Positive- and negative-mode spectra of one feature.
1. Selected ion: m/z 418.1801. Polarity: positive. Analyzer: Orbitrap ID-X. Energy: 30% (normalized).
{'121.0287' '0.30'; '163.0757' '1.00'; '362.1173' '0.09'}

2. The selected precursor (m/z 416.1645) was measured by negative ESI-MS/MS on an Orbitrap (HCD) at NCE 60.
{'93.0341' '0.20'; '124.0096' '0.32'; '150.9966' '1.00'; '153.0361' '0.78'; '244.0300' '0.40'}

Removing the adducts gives 417.1728 from 418.1801 as [M+H]+, 417.1718 from 416.1645 as [M-H]-.
1. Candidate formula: C21H27N3O4S
2. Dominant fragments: from the [M-H]- precursor, 244.0300 C12H8N2O2S-, 153.0361 C6H7N3S-, 150.9966 C6H3N2OS-, 124.0096 C5H4N2S-, 93.0341 C6H5O-
3. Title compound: autogramin-2
4. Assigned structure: CC(C)Oc1ccc(C(=O)Nc2nc3c(s2)CN(C(=O)OC(C)(C)C)CC3)cc1
